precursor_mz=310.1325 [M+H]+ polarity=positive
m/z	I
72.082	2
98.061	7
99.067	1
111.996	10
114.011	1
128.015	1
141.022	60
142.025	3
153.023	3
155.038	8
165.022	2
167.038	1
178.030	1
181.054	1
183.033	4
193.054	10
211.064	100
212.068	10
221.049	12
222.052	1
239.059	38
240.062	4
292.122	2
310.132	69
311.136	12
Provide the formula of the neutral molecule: C15H20ClN3O2. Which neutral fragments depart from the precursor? C4H9N (pyrrolidine) to 239.059. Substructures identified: amide; alcohol; pyridine; piperidine; pyrrolidine; aryl chloride. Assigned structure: O=C(N1CCCC1)C1(O)CCCN(c2ccc(Cl)cn2)C1. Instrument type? Bruker timsTOF Pro 2. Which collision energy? 20/40/60 eV combined. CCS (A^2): 169.0.
